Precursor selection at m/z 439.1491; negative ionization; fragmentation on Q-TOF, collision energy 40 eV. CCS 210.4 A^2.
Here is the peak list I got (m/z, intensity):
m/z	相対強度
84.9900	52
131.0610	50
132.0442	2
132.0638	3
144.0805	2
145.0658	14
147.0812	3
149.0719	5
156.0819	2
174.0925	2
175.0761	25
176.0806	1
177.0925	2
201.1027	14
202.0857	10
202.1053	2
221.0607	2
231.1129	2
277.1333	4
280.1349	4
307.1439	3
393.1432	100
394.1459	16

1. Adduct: [M+HCOO]-
2. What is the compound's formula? C20H21F3N2O3
3. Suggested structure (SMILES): c1(CCC(=O)NC2(c3cccc(OC(F)(F)F)c3)CCOCC2)ccncc1
